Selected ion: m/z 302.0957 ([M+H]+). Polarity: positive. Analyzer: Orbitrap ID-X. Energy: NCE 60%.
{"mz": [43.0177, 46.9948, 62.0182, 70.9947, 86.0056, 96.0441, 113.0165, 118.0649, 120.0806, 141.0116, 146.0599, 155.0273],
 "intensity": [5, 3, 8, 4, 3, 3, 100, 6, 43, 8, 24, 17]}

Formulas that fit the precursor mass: C15H15N3O2S (-0.2 ppm), C7H17ClFN7OS (-1.2 ppm), C10H18F3N3S2 (-3.3 ppm); 23 CHNOPSFCl formulas within 5 ppm. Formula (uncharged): C15H15N3O2S. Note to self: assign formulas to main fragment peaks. 155.0273 C6H7N2OS+; 146.0599 C9H8NO+; 141.0116 C5H5N2OS+; 120.0806 C8H10N+; 118.0649 C8H8N+; 113.0165 C4H5N2S+; 43.0177 C2H3O+. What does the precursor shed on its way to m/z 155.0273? C9H9NO. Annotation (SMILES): O=C(Cc1csc(NC(C)=O)n1)N1CCc2ccccc21.
